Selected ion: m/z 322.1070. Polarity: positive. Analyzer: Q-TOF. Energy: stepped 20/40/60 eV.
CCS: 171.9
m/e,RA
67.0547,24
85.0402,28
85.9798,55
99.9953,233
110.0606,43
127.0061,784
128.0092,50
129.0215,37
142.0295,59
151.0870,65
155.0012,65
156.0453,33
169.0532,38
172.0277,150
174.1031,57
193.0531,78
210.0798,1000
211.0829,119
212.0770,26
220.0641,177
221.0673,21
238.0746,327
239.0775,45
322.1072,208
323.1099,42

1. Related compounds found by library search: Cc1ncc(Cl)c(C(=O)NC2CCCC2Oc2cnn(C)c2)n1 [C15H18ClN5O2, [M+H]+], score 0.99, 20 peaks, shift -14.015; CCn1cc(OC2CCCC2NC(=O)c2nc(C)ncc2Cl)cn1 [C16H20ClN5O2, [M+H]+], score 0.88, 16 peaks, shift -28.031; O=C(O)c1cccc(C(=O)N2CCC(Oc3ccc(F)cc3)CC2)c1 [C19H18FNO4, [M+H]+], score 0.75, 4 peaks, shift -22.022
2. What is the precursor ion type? [M+H]+
3. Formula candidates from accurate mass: C14H16ClN5O2 (+1.5 ppm), C13H16N5O3P (+2.0 ppm), C14H24ClNOS2 (+2.9 ppm), C11H22ClF2NO3S (+6.3 ppm); 63 CHNOPSFCl formulas within 10 ppm
4. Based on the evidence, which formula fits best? C14H16ClN5O2
5. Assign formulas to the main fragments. 238.0746 C11H13ClN3O+; 210.0798 C10H13ClN3+; 127.0061 C5H4ClN2+
6. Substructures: amide; pyrazole; pyrimidine; aryl chloride
7. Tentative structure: Cc1ncc(Cl)c(C(=O)NC2CCCC2Oc2cn[nH]c2)n1
